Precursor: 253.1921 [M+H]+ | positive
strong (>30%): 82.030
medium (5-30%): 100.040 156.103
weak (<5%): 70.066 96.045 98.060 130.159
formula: C14H24N2O2
fragments: 130.159 C8H20N+; 82.030 C4H4NO+
groups: amide
smiles: CCCCN(CCCC)C(=O)Cc1cc(C)no1
instrument: Bruker timsTOF Pro 2
collision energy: 40 eV
